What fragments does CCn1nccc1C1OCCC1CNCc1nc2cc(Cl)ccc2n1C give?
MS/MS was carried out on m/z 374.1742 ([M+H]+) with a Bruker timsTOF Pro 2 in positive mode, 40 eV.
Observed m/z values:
strong (>30%): 179.0377 [C9H8ClN2+]
medium (5-30%): 165.1026 [C9H13N2O+] 167.0376 [C8H8ClN2+] 167.1186 [C9H15N2O+] 208.0639 [C10H11ClN3+]
weak (<5%): 109.0759 [C6H9N2+]
CCS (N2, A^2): 186.7
